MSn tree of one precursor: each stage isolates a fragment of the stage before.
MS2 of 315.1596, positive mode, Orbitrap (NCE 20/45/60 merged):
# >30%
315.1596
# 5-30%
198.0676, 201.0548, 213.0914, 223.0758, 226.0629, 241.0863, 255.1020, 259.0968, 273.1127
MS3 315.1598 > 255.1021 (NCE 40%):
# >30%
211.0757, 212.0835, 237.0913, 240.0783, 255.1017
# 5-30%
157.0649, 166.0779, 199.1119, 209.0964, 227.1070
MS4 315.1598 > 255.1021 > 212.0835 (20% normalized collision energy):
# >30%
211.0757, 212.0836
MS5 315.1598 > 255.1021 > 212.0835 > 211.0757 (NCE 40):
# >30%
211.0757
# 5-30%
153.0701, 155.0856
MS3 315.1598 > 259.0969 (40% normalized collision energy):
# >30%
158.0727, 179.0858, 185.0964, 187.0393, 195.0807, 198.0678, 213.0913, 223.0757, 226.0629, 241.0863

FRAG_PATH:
C19H23O4+ -(C3H8O)-> C16H15O3+ -(C2H3O)-> C14H12O2+ -(H)-> C14H11O2+
C19H23O4+ -(C4H8)-> C15H15O4+
Adduct	[M+H]+
Formula	C19H22O4
Class	Coumarins and derivatives / Furanocoumarins
Name	Rutamarin alcohol
Smiles	C=CC(C)(C)c1cc2cc3c(cc2oc1=O)OC(C(C)(C)O)C3
Reported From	Ruta chalepensis, Ruta graveolens, Clausena anisata, Ruta montana and others
